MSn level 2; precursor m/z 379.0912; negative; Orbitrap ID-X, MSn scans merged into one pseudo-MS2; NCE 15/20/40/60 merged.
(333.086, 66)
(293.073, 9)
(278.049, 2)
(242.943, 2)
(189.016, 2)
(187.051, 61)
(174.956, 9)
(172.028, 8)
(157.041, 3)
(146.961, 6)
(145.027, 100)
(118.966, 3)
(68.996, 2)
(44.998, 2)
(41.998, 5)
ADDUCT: [M+HCOO]-
FORMULA: C17H13F3N2O2
DIAGNOSTIC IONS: 41.998 = cyanate
SMILES: CN1C(=O)Cc2cc(NC(=O)c3ccccc3C(F)(F)F)ccc21
